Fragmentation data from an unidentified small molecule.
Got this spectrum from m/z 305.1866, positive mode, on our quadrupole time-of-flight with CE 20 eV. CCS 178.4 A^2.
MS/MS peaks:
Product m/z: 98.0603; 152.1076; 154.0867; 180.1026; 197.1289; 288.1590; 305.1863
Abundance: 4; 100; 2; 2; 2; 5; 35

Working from [M+H]+: M = 305.1866 - 1.0073 = 304.1793 Da.
15 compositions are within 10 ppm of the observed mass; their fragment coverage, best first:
C10H24N8OS -0.2 ppm, 100%
C17H24N2O3 +2.1 ppm, 100%
C12H25ClN6O +4.9 ppm, 100%
C11H25N6O2P +5.5 ppm, 100%
C10H21FN8O2 +7.1 ppm, 100%
Fragment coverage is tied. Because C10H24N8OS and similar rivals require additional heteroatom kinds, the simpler C17H24N2O3 is chosen (+2.1 ppm; RDBE 7).
Identify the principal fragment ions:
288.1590 C17H22NO3+, loss of ammonia (H3N)
152.1076 C9H14NO+, loss of C8H11NO2
98.0603 C5H8NO+, loss of C12H17NO2
Substructure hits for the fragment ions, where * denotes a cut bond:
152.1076 *CCNC(=O)C1CC=CCC1
Our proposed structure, COc1cc(NCCNC(=O)C2CC=CCC2)cc(OC)c1, matches the formula C17H24N2O3.
